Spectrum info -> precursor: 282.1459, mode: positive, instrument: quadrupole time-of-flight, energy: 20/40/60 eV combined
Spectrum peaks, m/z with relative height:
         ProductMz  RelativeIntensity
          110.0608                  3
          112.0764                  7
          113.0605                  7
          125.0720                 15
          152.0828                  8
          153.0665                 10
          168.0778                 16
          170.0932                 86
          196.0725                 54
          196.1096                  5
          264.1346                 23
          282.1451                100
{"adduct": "[M+H]+", "formula": "C13H19N3O4", "smiles": "CC1OCCC1C(=O)N1CCC(c2n[nH]c(=O)o2)CC1"}
